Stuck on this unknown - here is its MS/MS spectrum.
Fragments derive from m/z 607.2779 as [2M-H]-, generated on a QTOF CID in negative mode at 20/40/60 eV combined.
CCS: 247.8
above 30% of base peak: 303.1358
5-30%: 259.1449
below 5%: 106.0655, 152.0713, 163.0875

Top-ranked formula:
C16H20N2O4
Structure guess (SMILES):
Cc1cc(NC(=O)CN2CCCCCC2=O)cc(C(=O)O)c1
